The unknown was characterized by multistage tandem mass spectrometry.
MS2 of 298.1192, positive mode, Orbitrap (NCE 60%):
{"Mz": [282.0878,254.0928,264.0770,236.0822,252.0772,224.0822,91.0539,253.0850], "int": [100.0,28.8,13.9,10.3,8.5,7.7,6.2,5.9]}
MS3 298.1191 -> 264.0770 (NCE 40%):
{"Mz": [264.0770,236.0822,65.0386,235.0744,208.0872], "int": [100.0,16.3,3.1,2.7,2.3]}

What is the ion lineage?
C16H16N3O3+ -(CH6O)-> C15H10N3O2+
PRECURSOR_TYPE: [M+H]+
Formula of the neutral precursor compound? C16H15N3O3
Give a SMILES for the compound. n1cnc(Nc2cccc(O)c2)c2cc(OC)c(OC)cc12
Record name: whi-p180
